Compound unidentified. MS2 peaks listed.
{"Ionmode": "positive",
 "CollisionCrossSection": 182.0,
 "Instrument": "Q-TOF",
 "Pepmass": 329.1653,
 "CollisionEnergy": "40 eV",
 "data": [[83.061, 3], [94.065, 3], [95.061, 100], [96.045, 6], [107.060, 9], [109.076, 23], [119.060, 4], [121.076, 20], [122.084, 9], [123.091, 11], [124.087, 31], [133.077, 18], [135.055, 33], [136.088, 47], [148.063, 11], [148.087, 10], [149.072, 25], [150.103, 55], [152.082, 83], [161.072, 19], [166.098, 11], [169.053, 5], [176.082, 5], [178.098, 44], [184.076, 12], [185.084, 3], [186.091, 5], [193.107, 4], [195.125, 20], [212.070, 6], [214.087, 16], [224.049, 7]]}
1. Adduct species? [M+H]+
2. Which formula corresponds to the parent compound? C14H24N4O3S
3. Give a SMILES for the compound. Cn1cc(C2CN(S(=O)(=O)CC(C)(C)C)CC2C(N)=O)cn1
